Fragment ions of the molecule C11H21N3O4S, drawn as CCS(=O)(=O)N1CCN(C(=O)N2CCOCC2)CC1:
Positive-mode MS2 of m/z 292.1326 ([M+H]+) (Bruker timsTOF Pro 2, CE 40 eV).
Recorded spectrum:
70.0297 = 58 [C3H4NO+] / 71.0608 = 2 [C3H7N2+] / 88.0765 = 3 [C4H10NO+] / 112.0636 = 4 [C5H8N2O+] / 113.0716 = 24 [C5H9N2O+] / 114.0555 = 100 [C5H8NO2+] / 205.0649 = 4 [C7H13N2O3S+]
CCS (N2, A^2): 158.9
